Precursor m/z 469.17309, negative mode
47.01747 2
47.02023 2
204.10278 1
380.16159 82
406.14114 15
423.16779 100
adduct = [M+HCOO]-
formula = C22H24N4O5
smiles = COc1ccc(C2C(C(=O)Nc3cccc(C(=O)NC(N)=O)c3)CCC(=O)N2C)cc1
instrument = Orbitrap ID-X
collision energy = NCE 20%
